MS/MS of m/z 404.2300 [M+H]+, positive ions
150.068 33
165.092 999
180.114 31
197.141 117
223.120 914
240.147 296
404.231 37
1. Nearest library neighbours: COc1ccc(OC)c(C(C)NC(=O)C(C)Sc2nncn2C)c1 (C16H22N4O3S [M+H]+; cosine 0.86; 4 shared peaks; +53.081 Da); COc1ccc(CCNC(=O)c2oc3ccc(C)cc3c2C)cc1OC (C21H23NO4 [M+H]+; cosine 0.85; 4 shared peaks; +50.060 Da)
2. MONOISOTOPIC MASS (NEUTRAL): 403.2220
3. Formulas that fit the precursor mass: C17H30FN5O5 (-0.9 ppm), C20H29N5O4 (+1.9 ppm), C18H34FN5S2 (-3.1 ppm), C20H29F4N3O (-4.8 ppm), C15H35F2N5OS2 (-5.9 ppm); 63 CHNOPSFCl formulas within 10 ppm
4. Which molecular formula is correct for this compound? C20H29N5O4
5. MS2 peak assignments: 240.147 C10H18N5O2+, 223.120 C10H15N4O2+, 197.141 C9H17N4O+, 180.114 C9H14N3O+, 165.092 C10H13O2+
6. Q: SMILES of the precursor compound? COc1ccc(OC)c(C(C)NC(=O)NCCCn2nc3n(c2=O)CCCC3)c1
7. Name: 1-[1-(2,5-dimethoxyphenyl)ethyl]-3-(3-{3-oxo-2H,3H,5H,6H,7H,8H-[1,2,4]triazolo[4,3-a]pyridin-2-yl}propyl)urea
8. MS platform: Bruker timsTOF Pro 2
9. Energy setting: 20 eV
10. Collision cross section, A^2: 200.8
